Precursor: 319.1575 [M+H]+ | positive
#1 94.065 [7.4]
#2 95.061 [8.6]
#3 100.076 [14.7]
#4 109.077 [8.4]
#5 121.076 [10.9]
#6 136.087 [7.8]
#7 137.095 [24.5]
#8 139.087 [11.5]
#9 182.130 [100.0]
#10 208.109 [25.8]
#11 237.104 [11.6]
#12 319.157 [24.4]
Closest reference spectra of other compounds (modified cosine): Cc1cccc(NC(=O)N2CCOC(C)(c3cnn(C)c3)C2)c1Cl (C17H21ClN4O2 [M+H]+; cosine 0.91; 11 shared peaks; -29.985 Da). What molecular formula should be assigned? C16H19FN4O2. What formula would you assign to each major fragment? 237.104 C12H14FN2O2+, 208.109 C10H14N3O2+, 136.087 C7H10N3+, 121.076 C7H9N2+, 100.076 C5H10NO+. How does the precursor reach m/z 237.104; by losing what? C4H6N2. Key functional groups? urea, benzene ring, morpholine, pyrazole, aryl fluoride. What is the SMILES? Cn1cc(C2(C)CN(C(=O)Nc3ccccc3F)CCO2)cn1. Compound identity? N-(2-fluorophenyl)-2-methyl-2-(1-methyl-1H-pyrazol-4-yl)morpholine-4-carboxamide. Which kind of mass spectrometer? Bruker timsTOF Pro 2. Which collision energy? 20/40/60 eV combined.
